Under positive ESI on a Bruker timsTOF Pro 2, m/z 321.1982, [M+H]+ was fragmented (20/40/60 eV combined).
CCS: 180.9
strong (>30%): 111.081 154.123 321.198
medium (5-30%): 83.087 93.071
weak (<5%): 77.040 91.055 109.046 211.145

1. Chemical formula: C18H25FN2O2
2. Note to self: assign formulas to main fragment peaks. 154.123 C9H16NO+, 111.081 C7H11O+, 109.046 C7H6F+, 83.087 C6H11+
3. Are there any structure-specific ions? 109.046 = fluorobenzyl
4. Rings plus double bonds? 7
5. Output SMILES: CN(Cc1ccc(F)cc1)C(=O)CN1CCC2(CCCOC2)C1
6. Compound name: N-[(4-fluorophenyl)methyl]-N-methyl-2-{7-oxa-2-azaspiro[4.5]decan-2-yl}acetamide
